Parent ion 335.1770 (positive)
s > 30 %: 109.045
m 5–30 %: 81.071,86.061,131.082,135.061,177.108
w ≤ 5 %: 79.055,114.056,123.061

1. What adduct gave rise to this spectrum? [M+H]+
2. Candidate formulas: C18H23FN2O3 (+1.4 ppm), C15H28Cl2N4 (+1.9 ppm), C14H22N8S (+2.7 ppm), C16H28FO4P (-3.6 ppm), C13H26N4O4S (+6.7 ppm); 38 CHNOPSFCl formulas within 10 ppm
3. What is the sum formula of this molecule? C18H23FN2O3
4. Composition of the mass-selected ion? C18H24FN2O3+
5. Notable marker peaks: 109.045 = fluorobenzyl
6. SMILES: NC(=O)C1CN(C(=O)C2(c3cccc(F)c3)CCCCC2)CCO1
7. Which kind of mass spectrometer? Bruker timsTOF Pro 2
8. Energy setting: 40 eV
9. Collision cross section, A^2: 171.8
